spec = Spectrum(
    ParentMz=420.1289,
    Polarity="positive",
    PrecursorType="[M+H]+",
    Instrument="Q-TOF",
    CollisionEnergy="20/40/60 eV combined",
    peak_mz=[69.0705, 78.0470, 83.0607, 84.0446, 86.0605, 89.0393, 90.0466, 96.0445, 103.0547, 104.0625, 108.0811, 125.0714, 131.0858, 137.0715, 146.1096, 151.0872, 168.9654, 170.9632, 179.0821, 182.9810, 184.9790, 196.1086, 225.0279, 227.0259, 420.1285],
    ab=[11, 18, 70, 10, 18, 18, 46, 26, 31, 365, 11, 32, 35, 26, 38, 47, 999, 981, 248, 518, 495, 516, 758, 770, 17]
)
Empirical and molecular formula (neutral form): C20H26BrN3O2. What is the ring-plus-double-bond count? 9. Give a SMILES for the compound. CC(C)C(C)(NC(=O)CCCc1nc(C2CC2)no1)c1ccc(Br)cc1.
